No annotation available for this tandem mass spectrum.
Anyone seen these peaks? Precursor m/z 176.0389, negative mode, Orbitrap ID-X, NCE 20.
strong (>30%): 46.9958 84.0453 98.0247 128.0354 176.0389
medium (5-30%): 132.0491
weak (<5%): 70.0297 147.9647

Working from [M-H]-: M = 176.0389 + 1.0073 = 177.0462 Da.
At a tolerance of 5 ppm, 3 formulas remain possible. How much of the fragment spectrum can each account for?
C4H5F2N5O -0.2 ppm, 1%
C6H11NO3S +1.2 ppm, 99%
C6H9ClFN3 -4.1 ppm, 0%
Anyone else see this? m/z 46.9958 fits CH3S- from C6H11NO3S but nothing from C4H5F2N5O.
Since C6H11NO3S explains more fragment intensity than any rival, it was chosen (+1.2 ppm, RDBE 2).
Sub-formulas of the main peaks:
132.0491 C5H10NOS-, loss of carbon dioxide (CO2)
128.0354 C5H6NO3-, loss of methanethiol (CH4S)
98.0247 C4H4NO2-, loss of C2H6OS
84.0453 C4H6NO-, loss of C2H4O2S
46.9958 CH3S-, loss of C5H7NO3
Cleavage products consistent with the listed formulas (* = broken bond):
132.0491 *C(CCSC)NC=O
128.0354 *CCC(NC=O)C(=O)O
98.0247 *CC(NC=O)C(*)=O
84.0453 *CCC(*)NC=O
Annotated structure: N-formyl-L-methionine (C6H11NO3S), C(CCSC)(NC=O)C(=O)O
Note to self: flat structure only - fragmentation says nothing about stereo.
